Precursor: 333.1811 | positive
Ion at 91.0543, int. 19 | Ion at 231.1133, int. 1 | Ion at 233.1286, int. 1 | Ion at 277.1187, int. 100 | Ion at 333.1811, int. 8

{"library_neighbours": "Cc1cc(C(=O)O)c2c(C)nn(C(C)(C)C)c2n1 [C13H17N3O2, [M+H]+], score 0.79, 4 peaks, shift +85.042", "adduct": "[M+H]+", "candidate_formulas": "C9H26FN6O4P (+0.3 ppm), C18H24N2O4 (+0.7 ppm), C11H21F5N6 (-2.9 ppm), C14H28F3O3P (+3.0 ppm), C16H29O5P (-4.3 ppm); 19 CHNOPSFCl formulas within 5 ppm", "formula": "C18H24N2O4", "fragments": "277.1187 C14H17N2O4+, 91.0543 C7H7+", "neutral_losses": "C4H8 (butene) to 277.1187", "groups": "carboxylic acid, tertiary amine, carbamate, benzene ring, piperazine, pyrrolidine", "smiles": "CC(C)(C)OC(=O)N1CC2CC1C(C(=O)O)N2Cc1ccccc1", "instrument": "Orbitrap ID-X", "collision_energy": "20% (normalized)"}
